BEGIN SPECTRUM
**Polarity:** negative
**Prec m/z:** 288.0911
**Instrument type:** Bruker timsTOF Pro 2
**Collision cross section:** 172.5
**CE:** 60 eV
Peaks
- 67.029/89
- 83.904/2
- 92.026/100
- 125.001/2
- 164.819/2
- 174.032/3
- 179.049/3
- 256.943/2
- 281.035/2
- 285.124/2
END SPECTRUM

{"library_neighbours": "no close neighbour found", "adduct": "[M-H]-", "formula": "C15H16ClN3O", "smiles": "O=C(NC1(c2cccc(Cl)c2)CCCC1)c1cc[nH]n1", "name": "N-[1-(3-chlorophenyl)cyclopentyl]-1H-pyrazole-3-carboxamide"}
